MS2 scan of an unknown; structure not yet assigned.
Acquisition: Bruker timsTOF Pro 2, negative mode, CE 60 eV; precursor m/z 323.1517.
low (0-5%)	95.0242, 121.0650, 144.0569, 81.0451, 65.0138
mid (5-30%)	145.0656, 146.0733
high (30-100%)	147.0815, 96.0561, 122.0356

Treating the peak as [M-H]- leaves a neutral of 323.1517 + 1.0073 = 324.1590 Da.
The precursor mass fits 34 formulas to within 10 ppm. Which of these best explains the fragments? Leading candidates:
C11H20N10S -1.0 ppm, 100%
C18H20N4O2 +1.1 ppm, 100%
C15H21FN4O3 -2.4 ppm, 100%
C13H21ClN8 +3.7 ppm, 100%
C14H16N10 +9.4 ppm, 100%
Fragments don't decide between C18H20N4O2 and C14H16N10 here. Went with C18H20N4O2 (+1.1 ppm, RDBE 11).
Product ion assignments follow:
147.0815 C10H11O-, loss of C8H8N4O
146.0733 C8H8N3-, loss of C10H11NO2
145.0656 C10H9O-, loss of C8H10N4O
122.0356 C5H4N3O-, loss of C13H15NO
96.0561 C4H6N3-, loss of C14H13NO2
Fragment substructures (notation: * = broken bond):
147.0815 *C1Cc2cc(C)c(C)cc2O1
145.0656 *C1Cc2cc(C)c(C)cc2O1
122.0356 *C(=O)Nc1cc(C)nn1*
96.0561 *Nc1cc(C)nn1*
This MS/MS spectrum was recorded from Cc1cc(NC(=O)C2Cc3cc(C)c(C)cc3O2)n(CCC#N)n1, which has the formula C18H20N4O2.
